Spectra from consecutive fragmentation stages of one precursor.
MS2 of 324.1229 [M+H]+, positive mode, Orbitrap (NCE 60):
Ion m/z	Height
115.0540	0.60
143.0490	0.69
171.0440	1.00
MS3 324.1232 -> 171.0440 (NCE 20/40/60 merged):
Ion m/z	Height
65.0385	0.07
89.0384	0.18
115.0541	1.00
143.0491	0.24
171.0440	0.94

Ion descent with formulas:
C19H18NO4+ -(C8H11NO2)-> C11H7O2+
FORMULA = C19H17NO4
SMILES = C(=O)(Nc1ccc(OC)cc1OC)C1=Cc2ccccc2OC=C1
